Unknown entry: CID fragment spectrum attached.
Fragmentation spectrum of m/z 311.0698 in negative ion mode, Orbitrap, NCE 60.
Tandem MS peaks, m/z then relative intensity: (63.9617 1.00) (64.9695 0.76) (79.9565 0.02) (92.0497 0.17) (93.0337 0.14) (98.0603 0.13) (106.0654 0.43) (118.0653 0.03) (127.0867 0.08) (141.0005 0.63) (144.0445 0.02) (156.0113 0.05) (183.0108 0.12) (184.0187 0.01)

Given [M-H]-, one obtains M = 311.0698 + 1.0073 = 312.0771 Da.
Candidates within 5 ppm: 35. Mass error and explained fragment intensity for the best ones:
C8H17ClN6O3S -0.2 ppm, 99%
C11H18F2N2O2S2 -2.2 ppm, 98%
C13H16N2O5S -2.9 ppm, 100%
C12H19F2O3PS +3.3 ppm, 75%
C11H15F3N2O3S +4.9 ppm, 99%
best_formula=C13H16N2O5S ppm_error=-2.9 rdbe=7
Can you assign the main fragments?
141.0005 C6H5O2S-, loss of C7H10N2O3
93.0337 C6H5O-, loss of C7H10N2O4S
92.0497 C6H6N-, loss of C7H9NO5S
64.9695 HO2S-, loss of C13H14N2O3
63.9617 O2S-, loss of C13H15N2O3
Result: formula C13H16N2O5S, SMILES CNC(=O)C1CCCN1S(=O)(=O)c1ccccc1C(=O)O
